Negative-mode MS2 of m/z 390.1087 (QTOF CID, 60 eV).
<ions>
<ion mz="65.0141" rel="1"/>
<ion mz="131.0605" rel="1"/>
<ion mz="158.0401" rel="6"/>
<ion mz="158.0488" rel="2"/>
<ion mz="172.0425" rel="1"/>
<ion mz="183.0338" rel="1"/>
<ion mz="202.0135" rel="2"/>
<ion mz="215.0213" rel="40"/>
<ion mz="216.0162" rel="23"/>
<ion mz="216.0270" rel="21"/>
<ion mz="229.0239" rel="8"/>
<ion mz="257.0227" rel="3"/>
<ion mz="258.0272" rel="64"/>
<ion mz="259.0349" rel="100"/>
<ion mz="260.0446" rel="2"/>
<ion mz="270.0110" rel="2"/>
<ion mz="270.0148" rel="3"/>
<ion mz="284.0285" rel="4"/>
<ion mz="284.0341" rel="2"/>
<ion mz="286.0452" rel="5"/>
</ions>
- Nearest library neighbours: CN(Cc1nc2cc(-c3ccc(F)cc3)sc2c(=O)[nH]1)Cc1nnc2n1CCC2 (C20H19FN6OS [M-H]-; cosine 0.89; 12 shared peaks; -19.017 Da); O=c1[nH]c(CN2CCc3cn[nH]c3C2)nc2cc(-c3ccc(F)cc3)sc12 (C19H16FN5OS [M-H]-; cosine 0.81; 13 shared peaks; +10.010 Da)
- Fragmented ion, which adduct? [M-H]-
- What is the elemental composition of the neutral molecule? C22H18FN3OS
- Main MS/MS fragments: 286.0452 C14H9FN3OS-, 270.0148 C13H5FN3OS-, 259.0349 C13H8FN2OS-, 258.0272 C13H7FN2OS-, 229.0239 C12H6FN2S-, 216.0162 C11H5FN2S-
- Does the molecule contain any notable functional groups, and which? tertiary amine; benzene ring; thiophene; pyrimidine; aryl fluoride
- Which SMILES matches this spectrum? O=c1[nH]c(CN2CCc3ccccc3C2)nc2cc(-c3ccc(F)cc3)sc12
